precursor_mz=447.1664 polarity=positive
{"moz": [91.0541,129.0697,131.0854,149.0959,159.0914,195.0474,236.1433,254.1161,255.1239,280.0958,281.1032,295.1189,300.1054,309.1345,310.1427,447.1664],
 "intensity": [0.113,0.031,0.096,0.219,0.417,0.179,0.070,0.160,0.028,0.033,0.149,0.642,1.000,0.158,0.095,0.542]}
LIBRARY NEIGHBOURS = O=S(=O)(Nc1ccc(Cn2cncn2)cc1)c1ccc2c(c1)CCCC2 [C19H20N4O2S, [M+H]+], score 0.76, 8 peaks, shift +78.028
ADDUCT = [M+H]+
FORMULA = C24H22N4O5
SMILES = COc1ccc2nc(-c3ccc(C)c(NC(=O)C(C)Oc4ccc5c(c4)OCO5)c3)cn2n1
INSTRUMENT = Orbitrap ID-X
COLLISION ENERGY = stepped or merged NCE 20/45/60
